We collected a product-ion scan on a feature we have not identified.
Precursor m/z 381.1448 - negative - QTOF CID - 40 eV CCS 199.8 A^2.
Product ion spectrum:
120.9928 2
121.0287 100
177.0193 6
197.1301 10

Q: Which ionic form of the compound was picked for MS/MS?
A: [M-H]-
Q: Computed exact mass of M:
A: 382.1529
Q: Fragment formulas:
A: 121.0287 C7H5O2-
Q: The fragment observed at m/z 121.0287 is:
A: C7H5O2-
Q: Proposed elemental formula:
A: C21H22N2O5
Q: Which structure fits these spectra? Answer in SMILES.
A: COc1ccccc1N1CC(C(=O)N2CCOc3cc(O)ccc3C2)CC1=O
